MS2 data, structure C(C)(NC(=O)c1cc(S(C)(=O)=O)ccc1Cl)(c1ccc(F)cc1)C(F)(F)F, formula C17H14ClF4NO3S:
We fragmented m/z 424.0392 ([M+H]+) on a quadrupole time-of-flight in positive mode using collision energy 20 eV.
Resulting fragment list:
424.0393 81
233.9990 999
216.9724 24
191.0482 713
127.0357 20
